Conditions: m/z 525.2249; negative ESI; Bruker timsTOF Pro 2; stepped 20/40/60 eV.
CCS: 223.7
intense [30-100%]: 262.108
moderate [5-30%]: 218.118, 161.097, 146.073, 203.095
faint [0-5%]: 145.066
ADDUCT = [2M-H]-
FORMULA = C14H17NO4
GROUPS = carboxylic acid; lactam; methoxy; benzene ring
SMILES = C1(c2ccc(OC)cc2)C(C(=O)O)CCC(=O)N1C
